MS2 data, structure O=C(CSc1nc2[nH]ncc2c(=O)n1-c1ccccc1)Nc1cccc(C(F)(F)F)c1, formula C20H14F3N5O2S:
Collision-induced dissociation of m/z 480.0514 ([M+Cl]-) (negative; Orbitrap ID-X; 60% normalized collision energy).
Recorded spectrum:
57.975/5; 65.014/8; 108.020/10; 117.046/8; 211.062/17; 227.057/31; 243.035/100; 370.093/22
